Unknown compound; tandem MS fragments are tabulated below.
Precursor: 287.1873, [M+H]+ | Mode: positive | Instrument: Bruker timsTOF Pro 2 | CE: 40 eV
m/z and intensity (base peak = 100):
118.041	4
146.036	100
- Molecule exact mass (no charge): 286.1794
- Elemental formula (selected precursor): C16H23N4O+
- Identify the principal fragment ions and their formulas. 146.036 C7H4N3O+, 118.041 C6H4N3+
- Deduce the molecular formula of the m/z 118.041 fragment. C6H4N3+
- Mass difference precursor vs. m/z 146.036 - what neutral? C9H19N
- What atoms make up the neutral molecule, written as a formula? C16H22N4O
- Rings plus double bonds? 8
- List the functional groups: amide; pyrazole; pyrimidine; long alkyl chain
- Propose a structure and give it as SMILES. CN(C(=O)c1cnn2cccnc12)C1CCCCCCC1
